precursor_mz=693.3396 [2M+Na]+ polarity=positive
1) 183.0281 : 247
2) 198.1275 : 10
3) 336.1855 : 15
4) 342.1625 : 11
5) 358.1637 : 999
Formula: C19H21N5O
Smiles: O=C(Nc1nnc2ccccn12)N1CCCC1CCc1ccccc1
Instrument: Bruker timsTOF Pro 2
Collision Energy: 40 eV
Ccs: 251.8
